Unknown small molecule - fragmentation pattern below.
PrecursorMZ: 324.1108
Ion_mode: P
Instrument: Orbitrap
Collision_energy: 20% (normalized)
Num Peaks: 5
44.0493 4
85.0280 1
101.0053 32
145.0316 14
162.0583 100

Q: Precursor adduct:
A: [M+H]+
Q: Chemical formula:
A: C12H21NO7S
Q: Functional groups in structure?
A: amide, alcohol, thioether, glycoside
Q: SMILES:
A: CSC=CC(=O)NCCOC1OC(CO)C(O)C(O)C1O
Q: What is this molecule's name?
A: Entadamide-a-beta-d-glucopyranoside
Q: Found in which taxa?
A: Entada rheedei, Entada phaseoloides
